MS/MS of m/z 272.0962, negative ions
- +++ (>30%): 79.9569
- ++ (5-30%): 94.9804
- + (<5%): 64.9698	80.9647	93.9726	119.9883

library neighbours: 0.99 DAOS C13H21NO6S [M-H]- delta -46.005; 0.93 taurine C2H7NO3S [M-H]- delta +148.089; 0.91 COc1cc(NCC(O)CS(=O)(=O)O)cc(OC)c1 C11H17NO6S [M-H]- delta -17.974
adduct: [M-H]-
neutral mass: 273.1035
formula: C12H19NO4S
groups: alcohol, aniline nitrogen, sulfonic acid, benzene ring
smiles: CCN(CC(O)CS(=O)(=O)O)c1cccc(C)c1
name: N-Ethyl-N-(2-hydroxy-3-sulfopropyl)-3-toluidine
instrument: Orbitrap ID-X
collision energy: NCE 60
